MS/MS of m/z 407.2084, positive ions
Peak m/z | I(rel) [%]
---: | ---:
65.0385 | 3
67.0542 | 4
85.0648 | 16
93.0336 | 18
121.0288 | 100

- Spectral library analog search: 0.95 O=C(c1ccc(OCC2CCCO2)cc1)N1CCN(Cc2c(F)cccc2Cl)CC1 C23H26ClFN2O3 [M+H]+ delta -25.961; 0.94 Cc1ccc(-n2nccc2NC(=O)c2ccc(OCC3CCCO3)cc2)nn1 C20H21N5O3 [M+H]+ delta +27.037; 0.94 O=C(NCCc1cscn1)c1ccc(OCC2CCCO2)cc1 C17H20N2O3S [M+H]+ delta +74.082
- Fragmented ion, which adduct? [M+H]+
- Which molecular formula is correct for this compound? C23H26N4O3
- What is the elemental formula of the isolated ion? C23H27N4O3+
- What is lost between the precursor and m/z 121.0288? C16H22N4O
- Structure, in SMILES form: C1CCC(COc2ccc(C(=O)N3CCC(c4nnc5ccccn45)CC3)cc2)O1
- Instrument: Bruker timsTOF Pro 2
- Which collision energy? 60 eV
- CCS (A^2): 203.7
